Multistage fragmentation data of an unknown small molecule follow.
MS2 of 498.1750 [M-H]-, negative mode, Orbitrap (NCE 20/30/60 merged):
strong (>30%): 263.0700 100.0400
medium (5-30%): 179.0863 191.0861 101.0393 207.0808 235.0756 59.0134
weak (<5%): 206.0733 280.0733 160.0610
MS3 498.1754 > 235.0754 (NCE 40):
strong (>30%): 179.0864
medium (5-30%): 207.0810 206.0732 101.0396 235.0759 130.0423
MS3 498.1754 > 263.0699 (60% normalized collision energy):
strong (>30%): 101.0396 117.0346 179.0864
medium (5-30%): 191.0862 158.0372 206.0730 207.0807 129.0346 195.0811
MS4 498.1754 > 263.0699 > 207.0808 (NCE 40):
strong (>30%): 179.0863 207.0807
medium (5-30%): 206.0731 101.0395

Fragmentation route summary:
C26H28NO9- -(C10H17NO7)-> C16H11O2-
C26H28NO9- -(C9H17NO6)-> C17H11O3- -(C2O2)-> C15H11O-
Which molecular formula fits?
C26H29NO9
Chemical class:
Organic oxygen compounds > Organooxygen compounds > Carbohydrates and carbohydrate conjugates
Tentative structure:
COCC1OC(OC2OC(=O)C(C(O)c3ccccc3)=C2c2ccccc2)C(NC(C)=O)C(O)C1O
